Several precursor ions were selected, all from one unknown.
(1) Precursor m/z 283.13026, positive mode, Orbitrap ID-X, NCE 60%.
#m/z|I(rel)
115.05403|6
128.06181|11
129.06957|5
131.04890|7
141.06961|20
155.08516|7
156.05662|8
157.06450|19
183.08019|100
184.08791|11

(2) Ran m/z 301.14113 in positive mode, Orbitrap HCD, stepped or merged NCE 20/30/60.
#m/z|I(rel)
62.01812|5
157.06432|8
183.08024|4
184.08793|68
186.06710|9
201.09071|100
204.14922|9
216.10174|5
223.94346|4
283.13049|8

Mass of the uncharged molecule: 300.1335 from 283.13026 as [M+H-H2O]+; 300.1339 from 301.14113 as [M+H]+.
So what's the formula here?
C14H16N6O2
Write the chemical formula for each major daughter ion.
from the [M+H]+ precursor, 283.13049 C14H15N6O+, 216.10174 C13H14NO2+, 201.09071 C13H13O2+, 183.08024 C13H11O+, 157.06432 C11H9O+
Tentative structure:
CC(O)c1ccc(-c2ccc(CNn3nnnc3N)o2)cc1
